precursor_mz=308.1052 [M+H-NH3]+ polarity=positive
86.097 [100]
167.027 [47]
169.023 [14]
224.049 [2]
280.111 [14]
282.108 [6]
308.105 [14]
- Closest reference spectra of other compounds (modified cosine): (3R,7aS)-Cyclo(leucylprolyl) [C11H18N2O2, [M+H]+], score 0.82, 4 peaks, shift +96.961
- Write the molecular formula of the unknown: C16H21ClN2O3
- Which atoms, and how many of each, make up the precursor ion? C16H19ClNO3+
- Write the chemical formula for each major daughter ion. 280.111 C15H19ClNO2+, 167.027 C9H8ClO+, 86.097 C5H12N+
- Annotated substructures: amide; benzene ring; aryl chloride
- Structural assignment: O=C(C1CCOc2ccc(Cl)cc21)N(CCCC)CC(N)=O
- Which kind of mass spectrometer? Bruker timsTOF Pro 2
- Energy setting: 20 eV
- CCS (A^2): 168.1
